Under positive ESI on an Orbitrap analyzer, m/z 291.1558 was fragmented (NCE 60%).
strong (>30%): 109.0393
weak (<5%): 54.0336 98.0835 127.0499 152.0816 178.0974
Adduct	[M+H]+
Formula	C13H18N6O2
Fragments	178.0974 C9H12N3O+, 152.0816 C7H10N3O+, 109.0393 C5H5N2O+, 54.0336 C3H4N+
Groups	amide, tertiary amine, piperazine, pyrazole
Smiles	Cc1nc(CN2CCN(C(=O)c3ccnn3C)CC2)no1
